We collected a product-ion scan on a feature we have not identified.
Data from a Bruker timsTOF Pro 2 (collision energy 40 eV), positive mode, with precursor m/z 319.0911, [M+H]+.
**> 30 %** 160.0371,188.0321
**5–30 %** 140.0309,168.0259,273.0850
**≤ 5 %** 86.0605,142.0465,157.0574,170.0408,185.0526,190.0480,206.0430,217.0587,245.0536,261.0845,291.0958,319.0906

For [M+H]+ the neutral molecule weighs 319.0911 - 1.0073 = 318.0838.
formula_candidates=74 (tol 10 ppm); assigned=C13H13F3N2O4; error=+3.4 ppm; rdbe=7
Breaking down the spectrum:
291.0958 C12H14F3N2O3+, loss of carbon monoxide (CO)
273.0850 C12H12F3N2O2+, loss of formic acid (or H2O + CO) (CH2O2)
188.0321 C8H5F3NO+, loss of C5H9NO3
168.0259 C8H4F2NO+, loss of C5H10FNO3
160.0371 C7H5F3N+, loss of C6H9NO4
140.0309 C7H4F2N+, loss of C6H10FNO4
86.0605 C4H8NO+, loss of C9H6F3NO3
The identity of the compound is Cc1nc(C(F)(F)F)ccc1C(=O)NC1CCOC1C(=O)O, formula C13H13F3N2O4.
